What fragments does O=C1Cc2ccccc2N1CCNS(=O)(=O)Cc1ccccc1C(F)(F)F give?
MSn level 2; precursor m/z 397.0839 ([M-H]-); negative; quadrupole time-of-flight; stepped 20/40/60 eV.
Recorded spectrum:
| m/z | RA |
| :-: | :-: |
| 78.9735 | 3 |
| 91.9813 | 2 |
| 116.0505 | 4 |
| 131.0378 | 8 |
| 132.0456 | 31 |
| 144.0456 | 17 |
| 145.0274 | 3 |
| 158.0612 | 5 |
| 175.0881 | 92 |
| 221.9968 | 5 |
| 238.0152 | 11 |
| 332.1145 | 2 |
| 333.1207 | 9 |
| 397.0835 | 100 |
